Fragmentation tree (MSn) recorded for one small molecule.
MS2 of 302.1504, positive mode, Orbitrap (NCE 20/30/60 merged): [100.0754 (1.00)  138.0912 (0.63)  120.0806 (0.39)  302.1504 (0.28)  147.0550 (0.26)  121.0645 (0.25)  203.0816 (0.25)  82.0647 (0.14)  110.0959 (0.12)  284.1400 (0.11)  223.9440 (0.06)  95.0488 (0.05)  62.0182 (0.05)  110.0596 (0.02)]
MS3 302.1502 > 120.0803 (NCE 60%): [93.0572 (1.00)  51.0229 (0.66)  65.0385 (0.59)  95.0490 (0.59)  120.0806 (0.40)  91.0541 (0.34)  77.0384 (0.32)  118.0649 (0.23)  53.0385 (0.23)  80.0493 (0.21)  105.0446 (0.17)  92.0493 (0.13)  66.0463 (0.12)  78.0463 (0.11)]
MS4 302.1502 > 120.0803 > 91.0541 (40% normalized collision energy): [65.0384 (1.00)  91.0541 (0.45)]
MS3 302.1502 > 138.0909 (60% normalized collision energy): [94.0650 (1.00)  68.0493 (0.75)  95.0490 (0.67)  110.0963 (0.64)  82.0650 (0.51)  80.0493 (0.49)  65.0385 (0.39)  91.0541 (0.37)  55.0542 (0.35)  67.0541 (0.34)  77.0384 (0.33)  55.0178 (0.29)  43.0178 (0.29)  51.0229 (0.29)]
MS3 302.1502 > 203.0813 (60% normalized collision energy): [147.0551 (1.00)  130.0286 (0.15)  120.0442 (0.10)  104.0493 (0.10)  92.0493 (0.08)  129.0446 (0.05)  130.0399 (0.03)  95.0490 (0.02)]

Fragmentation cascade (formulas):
C16H20N3O3+ -(C8H10N2O3)-> C8H10N+ -(CH3N)-> C7H7+
C16H20N3O3+ -(C8H8N2O2)-> C8H12NO+
C16H20N3O3+ -(C5H9NO)-> C11H11N2O2+
ADDUCT: [M+H]+
FORMULA: C16H19N3O3
CLASS: Diazanaphthalenes
SMILES: O=C(CC1NCCCC1O)Cn1cnc2ccccc2c1=O
NAME: Febrifugine
REPORTED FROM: Hydrangea febrifuga, Hydrangea macrophylla
